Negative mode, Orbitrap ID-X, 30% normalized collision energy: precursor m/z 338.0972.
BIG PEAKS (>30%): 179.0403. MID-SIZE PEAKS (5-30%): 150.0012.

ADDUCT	[M-H]-
FORMULA	C18H17N3O2S
NAME	N-(4-{[(5-PHENYL-1,3,4-OXADIAZOL-2-YL)METHYL]SULFANYL}PHENYL)PROPANAMIDE
SMILES	CCC(=O)Nc1ccc(SCc2nnc(-c3ccccc3)o2)cc1
